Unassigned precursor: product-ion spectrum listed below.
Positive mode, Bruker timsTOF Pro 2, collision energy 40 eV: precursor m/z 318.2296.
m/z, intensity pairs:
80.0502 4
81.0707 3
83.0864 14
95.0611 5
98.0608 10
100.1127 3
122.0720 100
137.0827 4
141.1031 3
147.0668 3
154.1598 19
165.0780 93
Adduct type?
[M+H]+
Which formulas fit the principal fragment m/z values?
165.0780 C7H9N4O+; 154.1598 C10H20N+; 137.0827 C6H9N4+; 122.0720 C6H8N3+; 98.0608 C5H8NO+; 95.0611 C5H7N2+; 83.0864 C6H11+; 80.0502 C5H6N+
Empirical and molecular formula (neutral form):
C17H27N5O
Groups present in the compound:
aniline nitrogen; urea; pyrimidine
Molecular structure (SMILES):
O=C(NCCNc1ncccn1)N(CC1CC1)C1CCCCC1
What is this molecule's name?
1-cyclohexyl-1-(cyclopropylmethyl)-3-{2-[(pyrimidin-2-yl)amino]ethyl}urea
